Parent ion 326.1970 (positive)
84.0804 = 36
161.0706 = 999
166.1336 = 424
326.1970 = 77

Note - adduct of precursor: [M+H]+. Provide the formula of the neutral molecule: C18H23N5O. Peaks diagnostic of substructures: 84.0804 = tetrahydropyridinium (piperidine type). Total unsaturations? 10. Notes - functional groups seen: urea, pyridine, piperidine, pyrazole. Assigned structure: C1CN(C(=O)Nc2ccc3c(n2)CCC3)CCC1c1ccnn1C. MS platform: Orbitrap ID-X. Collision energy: 30% (normalized).
